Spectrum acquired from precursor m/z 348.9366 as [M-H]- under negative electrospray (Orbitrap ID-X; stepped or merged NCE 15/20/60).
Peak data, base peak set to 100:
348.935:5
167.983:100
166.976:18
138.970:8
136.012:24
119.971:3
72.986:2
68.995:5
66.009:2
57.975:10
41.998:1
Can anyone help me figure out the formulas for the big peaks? 167.983 C3HF3N3S-; 136.012 C3HF3N3-; 68.995 CF3-; 57.975 CNS-
Candidate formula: C10H6BrF3N4S
Name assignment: 6-(4-bromophenyl)-3-(trifluoromethyl)-5,6-dihydro[1,2,4]triazolo[3,4-b][1,3,4]thiadiazole
Putative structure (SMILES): c1(C2Nn3c(nnc3C(F)(F)F)S2)ccc(Br)cc1
